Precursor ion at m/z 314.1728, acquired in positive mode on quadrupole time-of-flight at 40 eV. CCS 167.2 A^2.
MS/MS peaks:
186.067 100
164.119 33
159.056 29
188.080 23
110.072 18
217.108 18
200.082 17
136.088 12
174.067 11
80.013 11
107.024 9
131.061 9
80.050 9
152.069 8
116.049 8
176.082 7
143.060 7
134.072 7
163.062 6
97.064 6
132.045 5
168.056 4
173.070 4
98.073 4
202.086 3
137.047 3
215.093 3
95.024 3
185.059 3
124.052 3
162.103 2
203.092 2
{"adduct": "[M+H]+", "formula": "C15H19N7O", "smiles": "Cc1noc2ncnc(N3CCC(Cc4nncn4C)CC3)c12"}
